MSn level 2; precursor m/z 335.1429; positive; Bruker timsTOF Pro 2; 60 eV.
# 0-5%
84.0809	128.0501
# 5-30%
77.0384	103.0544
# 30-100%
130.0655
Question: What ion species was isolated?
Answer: [M+H]+
Question: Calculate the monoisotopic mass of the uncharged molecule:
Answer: 334.1351
Question: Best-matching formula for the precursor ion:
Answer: C17H23N2O3S+
Question: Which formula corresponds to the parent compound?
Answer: C17H22N2O3S
Question: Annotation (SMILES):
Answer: CCN(C(=O)CCn1ccc2ccccc21)C1CCS(=O)(=O)C1
